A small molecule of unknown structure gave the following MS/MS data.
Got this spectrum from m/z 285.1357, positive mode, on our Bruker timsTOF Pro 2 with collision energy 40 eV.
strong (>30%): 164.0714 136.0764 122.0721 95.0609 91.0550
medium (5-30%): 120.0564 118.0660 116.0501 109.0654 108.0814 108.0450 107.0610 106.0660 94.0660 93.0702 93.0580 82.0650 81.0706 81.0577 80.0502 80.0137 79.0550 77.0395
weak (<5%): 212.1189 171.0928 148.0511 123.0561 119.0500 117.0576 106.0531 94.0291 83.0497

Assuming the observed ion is [M+H]+, M is 285.1357 - 1.0073 = 284.1284 Da.
Within 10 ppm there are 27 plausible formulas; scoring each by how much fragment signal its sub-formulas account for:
C12H17FN4O3 -0.2 ppm, 96%
C15H16N4O2 +3.9 ppm, 97%
C12H20N4O2S -8.0 ppm, 96%
Result: C15H16N4O2 (+3.9 ppm, RDBE 10). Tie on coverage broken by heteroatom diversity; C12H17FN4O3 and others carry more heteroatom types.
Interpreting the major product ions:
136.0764 C8H10NO+, loss of C7H7N3O
122.0721 C6H8N3+, loss of C9H9NO2
120.0564 C6H6N3+, loss of C9H11NO2
118.0660 C8H8N+, loss of C7H9N3O2
108.0814 C7H10N+, loss of C8H7N3O2
94.0660 C6H8N+, loss of C9H9N3O2
93.0580 C6H7N+, loss of C9H10N3O2
81.0577 C5H7N+, loss of C10H10N3O2
80.0137 C4H2NO+, loss of C11H15N3O
Parts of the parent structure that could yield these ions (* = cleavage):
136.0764 *c1noc2c1CCCCC2
81.0577 *c1ccn(C)c1
Verdict: 5-{4H,5H,6H,7H,8H-cyclohepta[d][1,2]oxazol-3-yl}-3-(1-methyl-1H-pyrrol-3-yl)-1,2,4-oxadiazole, formula C15H16N4O2, SMILES Cn1ccc(-c2noc(-c3noc4c3CCCCC4)n2)c1.
